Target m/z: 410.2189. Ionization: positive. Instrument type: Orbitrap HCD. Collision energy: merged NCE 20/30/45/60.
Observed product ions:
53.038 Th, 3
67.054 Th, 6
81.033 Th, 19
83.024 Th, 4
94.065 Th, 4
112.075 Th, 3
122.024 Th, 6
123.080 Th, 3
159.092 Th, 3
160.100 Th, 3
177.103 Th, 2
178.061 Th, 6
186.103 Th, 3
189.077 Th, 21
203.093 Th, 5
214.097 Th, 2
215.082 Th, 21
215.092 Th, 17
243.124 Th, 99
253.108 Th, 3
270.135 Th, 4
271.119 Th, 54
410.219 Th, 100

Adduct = [M+H]+
Neutral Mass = 409.2114
Precursor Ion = C22H28N5O3+
Fragments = 271.119 C14H15N4O2+; 243.124 C13H15N4O+; 215.092 C11H11N4O+; 189.077 C9H9N4O+; 81.033 C5H5O+
Formula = C22H27N5O3
Rdbe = 12
Groups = amide, aniline nitrogen, pyridine, piperidine, furan
Smiles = Cc1noc(-c2ccc(N3CCCC(C(=O)NC(C)CCc4ccco4)C3)nc2)n1
